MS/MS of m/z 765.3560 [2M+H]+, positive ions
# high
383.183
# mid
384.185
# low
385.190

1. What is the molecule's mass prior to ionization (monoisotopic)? 382.1753
2. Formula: C19H22N6O3
3. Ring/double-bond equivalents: 12
4. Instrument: Bruker timsTOF Pro 2
5. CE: 20 eV
6. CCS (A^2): 255.4
